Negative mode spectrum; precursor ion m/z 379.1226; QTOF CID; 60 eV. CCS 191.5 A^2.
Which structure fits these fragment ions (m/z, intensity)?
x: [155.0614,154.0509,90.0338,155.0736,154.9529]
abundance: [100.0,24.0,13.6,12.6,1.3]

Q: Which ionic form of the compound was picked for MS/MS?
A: [M+HCOO]-
Q: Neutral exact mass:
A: 334.1241
Q: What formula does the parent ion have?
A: C17H17F2N4O4-
Q: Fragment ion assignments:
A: 155.0614 C10H7N2-
Q: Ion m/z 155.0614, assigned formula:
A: C10H7N2-
Q: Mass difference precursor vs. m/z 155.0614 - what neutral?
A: C7H10F2N2O4
Q: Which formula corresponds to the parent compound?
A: C16H16F2N4O2
Q: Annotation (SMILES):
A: Cc1c(C(=O)N2CC(F)CC2C(N)=O)cnn1-c1ccccc1F
